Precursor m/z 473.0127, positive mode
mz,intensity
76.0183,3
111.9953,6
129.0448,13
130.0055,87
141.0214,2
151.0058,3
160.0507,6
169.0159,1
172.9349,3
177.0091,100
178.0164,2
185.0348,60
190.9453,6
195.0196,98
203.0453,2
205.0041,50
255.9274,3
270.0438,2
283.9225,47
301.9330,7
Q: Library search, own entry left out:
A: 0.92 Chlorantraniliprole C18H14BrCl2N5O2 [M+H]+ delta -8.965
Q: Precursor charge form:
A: [M+H]+
Q: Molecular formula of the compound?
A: C19H14BrClN6O2
Q: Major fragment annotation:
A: 283.9225 C9H4BrClN3O+, 255.9274 C8H4BrClN3+, 185.0348 C10H5N2O2+, 129.0448 C8H5N2+, 111.9953 C5H3ClN+
Q: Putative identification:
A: Cyantraniliprole
Q: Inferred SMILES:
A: c1c(C#N)cc(C(=O)NC)c(NC(=O)c2cc(Br)nn2-c2ncccc2Cl)c1C
Q: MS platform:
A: Orbitrap ID-X
Q: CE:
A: NCE 60%
